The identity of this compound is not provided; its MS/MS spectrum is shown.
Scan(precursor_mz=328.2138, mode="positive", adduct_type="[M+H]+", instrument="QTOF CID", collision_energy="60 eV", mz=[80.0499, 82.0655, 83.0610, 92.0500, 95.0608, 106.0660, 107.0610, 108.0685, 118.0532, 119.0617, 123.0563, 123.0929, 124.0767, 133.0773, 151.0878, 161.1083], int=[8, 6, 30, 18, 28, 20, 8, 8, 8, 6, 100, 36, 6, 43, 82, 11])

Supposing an [M+H]+ ion, M works out to 328.2138 - 1.0073 = 327.2065 Da.
Only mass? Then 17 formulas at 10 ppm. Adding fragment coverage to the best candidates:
C15H26FN5O2 -1.6 ppm, 100%
C18H25N5O +1.9 ppm, 100%
C16H30N3O2P -3.2 ppm, 100%
C15H29N5OS -8.4 ppm, 100%
Rather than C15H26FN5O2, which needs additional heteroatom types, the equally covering C18H25N5O is selected (+1.9 ppm, RDBE 9).
What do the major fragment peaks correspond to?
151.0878 C8H11N2O+, loss of C10H15N3
133.0773 C8H9N2+, loss of C10H17N3O
123.0929 C7H11N2+, loss of C11H15N3O
123.0563 C6H7N2O+, loss of C12H19N3
106.0660 C7H8N+, loss of C11H18N4O
95.0608 C5H7N2+, loss of C13H19N3O
83.0610 C4H7N2+, loss of C14H19N3O
The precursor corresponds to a C18H25N5O species with structure CC(C)c1nn(C)cc1C(=O)Nc1ccc(N2CCCCC2)cn1.
